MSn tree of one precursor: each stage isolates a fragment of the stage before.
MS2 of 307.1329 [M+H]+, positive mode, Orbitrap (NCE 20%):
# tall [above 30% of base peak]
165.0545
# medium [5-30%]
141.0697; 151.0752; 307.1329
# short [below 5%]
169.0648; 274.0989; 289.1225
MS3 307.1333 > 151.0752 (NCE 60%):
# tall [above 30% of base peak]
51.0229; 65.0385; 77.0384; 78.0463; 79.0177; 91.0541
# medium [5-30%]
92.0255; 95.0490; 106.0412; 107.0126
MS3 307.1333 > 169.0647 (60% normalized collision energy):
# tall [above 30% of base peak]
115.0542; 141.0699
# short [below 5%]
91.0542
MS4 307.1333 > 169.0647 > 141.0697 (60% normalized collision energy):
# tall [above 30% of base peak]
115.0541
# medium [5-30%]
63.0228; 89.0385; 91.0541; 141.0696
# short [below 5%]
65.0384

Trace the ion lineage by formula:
C20H19O3+ -(C11H8O)-> C9H11O2+
C20H19O3+ -(C8H10O2)-> C12H9O+ -(CO)-> C11H9+
Q: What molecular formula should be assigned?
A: C20H18O3
Q: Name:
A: 1-(2,4-dimethoxyphenyl)-2-(2-naphthyl)ethanone
Q: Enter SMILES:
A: COc1ccc(C(=O)Cc2ccc3ccccc3c2)c(OC)c1
